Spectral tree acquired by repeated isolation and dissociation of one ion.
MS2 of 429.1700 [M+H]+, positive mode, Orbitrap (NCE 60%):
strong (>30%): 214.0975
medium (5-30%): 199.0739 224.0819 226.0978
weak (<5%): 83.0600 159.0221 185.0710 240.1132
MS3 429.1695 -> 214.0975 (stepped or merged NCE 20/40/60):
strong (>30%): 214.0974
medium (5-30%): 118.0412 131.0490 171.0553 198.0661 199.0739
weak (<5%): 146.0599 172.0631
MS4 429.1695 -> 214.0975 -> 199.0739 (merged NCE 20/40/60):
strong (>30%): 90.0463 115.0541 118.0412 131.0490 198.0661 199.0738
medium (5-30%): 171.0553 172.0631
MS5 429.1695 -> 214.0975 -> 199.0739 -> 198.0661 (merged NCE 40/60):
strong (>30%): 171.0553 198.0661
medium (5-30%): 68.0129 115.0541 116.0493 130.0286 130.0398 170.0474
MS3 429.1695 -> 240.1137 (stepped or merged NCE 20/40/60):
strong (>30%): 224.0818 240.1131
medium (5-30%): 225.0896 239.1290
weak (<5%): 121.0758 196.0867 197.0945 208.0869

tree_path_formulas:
C20H25N6O3S+ -(C8H13N3O2S)-> C12H12N3O+ -(CH3)-> C11H9N3O+ -(H)-> C11H8N3O+
C20H25N6O3S+ -(C6H11N3O2S)-> C14H14N3O+
Q: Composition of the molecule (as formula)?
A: C20H24N6O3S
Q: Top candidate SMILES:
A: COc1ccccc1-c1ccc(N2CC(N(C)S(=O)(=O)c3c(C)n[nH]c3C)C2)nn1
